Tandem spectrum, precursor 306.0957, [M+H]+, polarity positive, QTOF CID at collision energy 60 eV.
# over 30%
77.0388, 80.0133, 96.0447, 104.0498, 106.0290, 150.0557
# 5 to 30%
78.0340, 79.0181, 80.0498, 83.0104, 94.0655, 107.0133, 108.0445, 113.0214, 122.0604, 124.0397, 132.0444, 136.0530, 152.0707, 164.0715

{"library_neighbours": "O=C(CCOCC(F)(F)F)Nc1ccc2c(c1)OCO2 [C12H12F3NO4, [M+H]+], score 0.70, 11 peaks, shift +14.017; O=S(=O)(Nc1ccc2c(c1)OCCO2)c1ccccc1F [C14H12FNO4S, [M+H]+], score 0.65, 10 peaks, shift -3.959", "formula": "C13H14F3NO4", "diagnostic_ions": "77.0388 = phenyl", "smiles": "O=C(CCOCC(F)(F)F)Nc1ccc2c(c1)OCCO2", "name": "N-(2,3-dihydro-1,4-benzodioxin-6-yl)-3-(2,2,2-trifluoroethoxy)propanamide"}
